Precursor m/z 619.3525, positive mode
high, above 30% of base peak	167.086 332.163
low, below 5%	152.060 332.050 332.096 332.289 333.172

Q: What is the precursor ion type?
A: [2M+H]+
Q: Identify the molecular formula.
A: C20H23NO2
Q: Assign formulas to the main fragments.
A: 167.086 C13H11+
Q: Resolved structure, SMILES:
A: N(C(=O)COC(c1ccccc1)c1ccccc1)C1CCCC1
Q: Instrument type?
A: Bruker timsTOF Pro 2
Q: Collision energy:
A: 20/40/60 eV combined
Q: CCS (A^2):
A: 254.0
